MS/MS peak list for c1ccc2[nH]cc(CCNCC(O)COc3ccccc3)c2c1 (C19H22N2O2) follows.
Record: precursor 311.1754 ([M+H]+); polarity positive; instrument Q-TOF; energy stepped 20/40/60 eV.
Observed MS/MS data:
peak_mz	115.055	117.068	127.055	132.081	143.074	144.082	180.102	311.176
I	63	130	53	35	121	1000	208	141
annotation	C9H7+	-	C10H7+	C9H10N+	C10H9N+	C10H10N+	C10H14NO2+	C19H23N2O2+
CCS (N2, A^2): 170.2
